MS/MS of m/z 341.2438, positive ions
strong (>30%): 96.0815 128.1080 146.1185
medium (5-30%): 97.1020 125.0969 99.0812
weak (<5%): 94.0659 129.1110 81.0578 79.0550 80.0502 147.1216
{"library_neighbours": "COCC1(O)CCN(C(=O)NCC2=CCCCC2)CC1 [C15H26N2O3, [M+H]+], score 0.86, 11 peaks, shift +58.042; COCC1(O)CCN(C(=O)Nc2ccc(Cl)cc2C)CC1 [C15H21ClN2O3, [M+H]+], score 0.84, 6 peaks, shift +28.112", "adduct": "[M+H]+", "formula": "C18H32N2O4", "fragments": "146.1185 C7H16NO2+; 128.1080 C7H14NO+; 125.0969 C8H13O+; 97.1020 C7H13+; 96.0815 C6H10N+", "smiles": "COCC1(O)CCN(C(=O)C(C)NC(=O)CC2CCCCC2)CC1", "instrument": "Bruker timsTOF Pro 2", "collision_energy": "40 eV", "ccs": "190.3"}
